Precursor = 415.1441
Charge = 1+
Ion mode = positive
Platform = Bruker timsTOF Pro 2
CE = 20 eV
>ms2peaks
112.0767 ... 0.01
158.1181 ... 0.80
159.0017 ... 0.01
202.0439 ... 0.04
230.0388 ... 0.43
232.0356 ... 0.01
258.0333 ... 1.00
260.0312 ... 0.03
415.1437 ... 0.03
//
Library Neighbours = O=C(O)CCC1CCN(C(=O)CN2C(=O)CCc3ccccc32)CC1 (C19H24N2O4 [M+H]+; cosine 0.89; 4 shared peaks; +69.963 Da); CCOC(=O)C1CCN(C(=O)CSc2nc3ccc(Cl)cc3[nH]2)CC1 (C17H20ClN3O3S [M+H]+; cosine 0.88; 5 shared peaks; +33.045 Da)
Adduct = [M+H]+
Neutral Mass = 414.1358
Candidate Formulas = C18H27N2O5PS (-2.4 ppm), C19H24ClFN2O5 (+2.5 ppm), C20H19FN4O5 (+6.9 ppm), C16H26Cl2F2N4O2 (-7.9 ppm); 187 CHNOPSFCl formulas within 10 ppm
Formula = C19H24ClFN2O5
Fragments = 258.0333 C11H10ClFNO3+; 230.0388 C10H10ClFNO2+; 202.0439 C9H10ClFNO+; 158.1181 C8H16NO2+
Smiles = CCOC(=O)C1CCCN(C(=O)CN(C)C(=O)COc2ccc(F)cc2Cl)C1
